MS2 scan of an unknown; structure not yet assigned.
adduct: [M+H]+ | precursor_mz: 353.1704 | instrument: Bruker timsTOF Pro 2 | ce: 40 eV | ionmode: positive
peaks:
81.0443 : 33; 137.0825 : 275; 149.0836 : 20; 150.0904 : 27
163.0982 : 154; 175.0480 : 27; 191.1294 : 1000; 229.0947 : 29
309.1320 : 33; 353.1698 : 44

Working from [M+H]+: M = 353.1704 - 1.0073 = 352.1631 Da.
Elemental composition C16H19F3N6 (+2.3 ppm, RDBE 9), picked from 58 formulas within 10 ppm.
Interpretation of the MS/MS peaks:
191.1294 C10H15N4+, loss of C6H5F3N2
163.0982 C8H11N4+, loss of C8H9F3N2
137.0825 C6H9N4+, loss of C10H11F3N2
81.0443 C4H5N2+, loss of C12H15F3N4
ID: CNc1cc(N2CCCC2CNc2cccc(C(F)(F)F)n2)ncn1  FORMULA: C16H19F3N6
